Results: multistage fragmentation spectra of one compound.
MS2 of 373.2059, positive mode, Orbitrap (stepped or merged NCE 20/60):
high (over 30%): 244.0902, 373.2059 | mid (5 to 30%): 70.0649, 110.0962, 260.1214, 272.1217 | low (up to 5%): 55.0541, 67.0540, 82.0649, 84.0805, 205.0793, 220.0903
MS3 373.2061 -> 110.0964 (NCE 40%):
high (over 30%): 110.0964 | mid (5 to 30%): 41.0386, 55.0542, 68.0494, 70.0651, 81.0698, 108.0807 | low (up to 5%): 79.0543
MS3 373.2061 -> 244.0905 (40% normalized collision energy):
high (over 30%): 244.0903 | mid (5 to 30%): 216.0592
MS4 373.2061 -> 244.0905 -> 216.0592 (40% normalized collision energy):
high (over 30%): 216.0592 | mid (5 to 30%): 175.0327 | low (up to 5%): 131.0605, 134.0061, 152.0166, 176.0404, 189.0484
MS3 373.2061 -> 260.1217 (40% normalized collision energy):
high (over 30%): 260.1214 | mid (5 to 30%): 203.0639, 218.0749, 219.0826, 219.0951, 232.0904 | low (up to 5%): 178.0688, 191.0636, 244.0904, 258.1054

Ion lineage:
C20H29N4OS+ -(C13H17N3OS)-> C7H12N+
C20H29N4OS+ -(C7H15NO)-> C13H14N3S+ -(C2H4)-> C11H10N3S+
C20H29N4OS+ -(C6H11NO)-> C14H18N3S+
Ion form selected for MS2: [M+H]+
Anyone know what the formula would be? C20H28N4OS
Write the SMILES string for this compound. Cc1nc(NC2CCN(C3CCOCC3)C2)c2c3c(sc2n1)CCCC3
